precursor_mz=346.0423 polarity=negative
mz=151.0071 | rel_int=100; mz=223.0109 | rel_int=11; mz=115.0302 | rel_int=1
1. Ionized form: [M-H]-
2. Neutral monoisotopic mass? 347.0495
3. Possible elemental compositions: C16H14ClN3O2S (+0.1 ppm), C9H13F4N5OS2 (-0.5 ppm), C14H7F6N3O (+0.7 ppm), C8H18ClN5O4S2 (+2.0 ppm), C14H10FN5O3S (+2.1 ppm); 53 CHNOPSFCl formulas within 5 ppm
4. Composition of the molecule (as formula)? C16H14ClN3O2S
5. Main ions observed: 223.0109 C10H8ClN2S-
6. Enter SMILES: O=C(Cc1csc(Nc2cccc(Cl)c2)n1)NCc1ccco1
7. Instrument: Orbitrap ID-X
8. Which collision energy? NCE 60
